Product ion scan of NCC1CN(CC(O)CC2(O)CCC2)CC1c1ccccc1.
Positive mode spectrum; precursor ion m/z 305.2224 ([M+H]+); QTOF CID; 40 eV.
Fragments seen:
m/z 91.0545|46 <C7H7+>,93.0703|19 <C7H9+>,95.0859|18 <C7H11+>,117.0702|25 <C9H9+>,129.0704|86 <C10H9+>,131.0860|100 <C10H11+>,146.0970|63 <C10H12N+>,158.0968|14 <C11H12N+>,160.1133|19 <C11H14N+>,174.1283|42 <C12H16N+>,190.1233|16 <C12H16NO+>,202.1233|30 <C13H16NO+>,212.1449|14 <C15H18N+>,219.1508|28 <C13H19N2O+>,269.2013|16 <C18H25N2+>.
Ion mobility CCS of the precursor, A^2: 179.3
